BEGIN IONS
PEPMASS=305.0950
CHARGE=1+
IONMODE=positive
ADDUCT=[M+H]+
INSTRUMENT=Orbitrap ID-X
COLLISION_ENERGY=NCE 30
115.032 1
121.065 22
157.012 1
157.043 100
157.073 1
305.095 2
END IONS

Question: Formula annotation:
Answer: C15H16N2O3S
Question: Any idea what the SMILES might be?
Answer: COc1ccc(CC(=O)Nc2nc(C)c(C(C)=O)s2)cc1
